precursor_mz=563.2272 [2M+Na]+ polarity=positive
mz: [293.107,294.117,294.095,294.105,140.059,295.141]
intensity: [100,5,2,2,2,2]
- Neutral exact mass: 270.1180
- Composition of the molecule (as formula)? C13H16F2N2O2
- Instrument: Bruker timsTOF Pro 2
- Collision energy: 20/40/60 eV combined
